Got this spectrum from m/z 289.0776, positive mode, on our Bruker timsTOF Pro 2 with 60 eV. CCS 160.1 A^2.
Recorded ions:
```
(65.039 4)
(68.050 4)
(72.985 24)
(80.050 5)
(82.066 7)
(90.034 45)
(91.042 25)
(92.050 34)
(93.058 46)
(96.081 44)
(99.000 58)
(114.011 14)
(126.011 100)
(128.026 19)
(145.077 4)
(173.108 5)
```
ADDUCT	[M+H]+
FORMULA	C12H17ClN2O2S
SMILES	C(c1cnccc1Cl)N1CCCC(S(C)(=O)=O)C1
